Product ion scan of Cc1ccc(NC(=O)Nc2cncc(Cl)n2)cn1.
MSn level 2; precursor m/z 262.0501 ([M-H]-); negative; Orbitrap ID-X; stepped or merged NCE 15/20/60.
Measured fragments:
  65.0140[14%]
  92.0249[16%] C4H2N3-
  107.0610[3%] C6H7N2-
  128.0014[100%]
